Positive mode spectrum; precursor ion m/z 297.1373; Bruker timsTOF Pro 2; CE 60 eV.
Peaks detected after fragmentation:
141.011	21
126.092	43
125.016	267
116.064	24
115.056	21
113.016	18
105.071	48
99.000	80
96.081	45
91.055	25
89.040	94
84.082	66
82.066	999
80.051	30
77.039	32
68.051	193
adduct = [M+H]+
formula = C15H21ClN2O2
smiles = Cc1cc(Cl)ccc1OC(C)C(=O)N1CCC(CN)C1
